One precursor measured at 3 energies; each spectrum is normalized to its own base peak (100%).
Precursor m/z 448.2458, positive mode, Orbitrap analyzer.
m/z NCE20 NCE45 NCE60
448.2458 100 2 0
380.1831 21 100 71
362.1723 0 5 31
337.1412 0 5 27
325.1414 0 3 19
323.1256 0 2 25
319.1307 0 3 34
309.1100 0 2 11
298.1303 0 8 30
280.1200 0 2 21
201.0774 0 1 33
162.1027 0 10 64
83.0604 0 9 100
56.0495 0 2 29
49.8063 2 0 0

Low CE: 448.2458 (C24H30N7O2+) most intense. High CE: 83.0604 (C4H7N2+) most intense.
1. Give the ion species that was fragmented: [M+H]+
2. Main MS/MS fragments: 380.1831 C19H22N7O2+, 362.1723 C19H20N7O+, 337.1412 C17H17N6O2+, 323.1256 C16H15N6O2+, 319.1307 C17H15N6O+, 309.1100 C15H13N6O2+, 280.1200 C15H14N5O+, 201.0774 C10H9N4O+
3. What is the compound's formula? C24H29N7O2
4. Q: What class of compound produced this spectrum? Piperazines
5. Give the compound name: Palbociclib
6. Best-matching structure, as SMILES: CC(=O)c1c(C)c2cnc(Nc3ccc(N4CCNCC4)cn3)nc2n(C2CCCC2)c1=O
